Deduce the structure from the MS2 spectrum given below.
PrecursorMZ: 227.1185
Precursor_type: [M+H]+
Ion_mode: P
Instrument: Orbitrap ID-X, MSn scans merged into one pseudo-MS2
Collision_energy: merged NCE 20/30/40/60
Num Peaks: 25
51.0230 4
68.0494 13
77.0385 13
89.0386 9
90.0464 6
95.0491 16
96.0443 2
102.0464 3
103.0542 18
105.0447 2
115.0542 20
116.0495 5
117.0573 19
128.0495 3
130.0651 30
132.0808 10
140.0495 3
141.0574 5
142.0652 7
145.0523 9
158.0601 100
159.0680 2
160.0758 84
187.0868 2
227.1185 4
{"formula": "C14H14N2O", "smiles": "C#CCN(C)Cc1ccc(O)c2ncccc12"}
